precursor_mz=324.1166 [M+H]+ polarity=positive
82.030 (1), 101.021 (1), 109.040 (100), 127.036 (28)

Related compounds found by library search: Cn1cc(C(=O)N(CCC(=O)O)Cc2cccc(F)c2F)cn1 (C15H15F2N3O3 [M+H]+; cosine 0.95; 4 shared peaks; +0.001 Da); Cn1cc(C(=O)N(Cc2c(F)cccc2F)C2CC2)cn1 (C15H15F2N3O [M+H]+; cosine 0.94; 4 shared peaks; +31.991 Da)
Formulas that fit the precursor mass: C15H15F2N3O3 (+3.6 ppm), C9H18ClN7O4 (-4.8 ppm), C12H19ClF5NO (+5.5 ppm); 54 CHNOPSFCl formulas within 10 ppm
Formula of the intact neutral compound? C15H15F2N3O3
Fragment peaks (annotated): 127.036 C7H5F2+
Determine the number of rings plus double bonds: 9
Propose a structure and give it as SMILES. Cn1cc(C(=O)N(CCC(=O)O)Cc2ccc(F)c(F)c2)cn1
Instrument: Bruker timsTOF Pro 2
CE: 40 eV
Collision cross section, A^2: 171.9
